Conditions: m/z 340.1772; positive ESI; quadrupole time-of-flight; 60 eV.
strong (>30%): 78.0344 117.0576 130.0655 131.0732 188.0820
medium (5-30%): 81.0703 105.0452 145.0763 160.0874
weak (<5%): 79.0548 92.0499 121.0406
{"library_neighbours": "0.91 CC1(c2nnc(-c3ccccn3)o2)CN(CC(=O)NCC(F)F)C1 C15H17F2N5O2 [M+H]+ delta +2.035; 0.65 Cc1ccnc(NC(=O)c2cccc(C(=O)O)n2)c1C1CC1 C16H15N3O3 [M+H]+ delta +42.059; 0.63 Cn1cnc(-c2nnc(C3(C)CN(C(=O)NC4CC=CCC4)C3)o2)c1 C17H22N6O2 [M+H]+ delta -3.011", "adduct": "[M+H]+", "formula": "C18H21N5O2", "smiles": "CC1(c2nnc(-c3ccccn3)o2)CN(C(=O)NC2CC=CCC2)C1"}
